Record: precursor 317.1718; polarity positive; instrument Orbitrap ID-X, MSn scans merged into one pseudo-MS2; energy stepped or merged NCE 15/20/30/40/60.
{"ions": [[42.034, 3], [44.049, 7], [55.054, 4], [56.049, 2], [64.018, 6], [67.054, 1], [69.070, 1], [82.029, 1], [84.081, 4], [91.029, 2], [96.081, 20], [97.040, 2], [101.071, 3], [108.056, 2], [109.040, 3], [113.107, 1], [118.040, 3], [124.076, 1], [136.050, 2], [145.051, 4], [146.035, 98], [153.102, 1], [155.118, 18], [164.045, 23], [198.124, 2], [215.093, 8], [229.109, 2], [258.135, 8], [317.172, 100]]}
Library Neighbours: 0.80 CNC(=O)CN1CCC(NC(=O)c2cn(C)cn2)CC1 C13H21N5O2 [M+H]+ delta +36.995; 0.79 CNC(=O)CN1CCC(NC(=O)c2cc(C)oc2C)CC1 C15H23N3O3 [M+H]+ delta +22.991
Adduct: [M+H]+
Formula: C15H20N6O2
Groups: amide; tertiary amine; piperidine; pyrazole; pyrimidine
Smiles: CNC(=O)CN1CCC(NC(=O)c2cnn3cccnc23)CC1
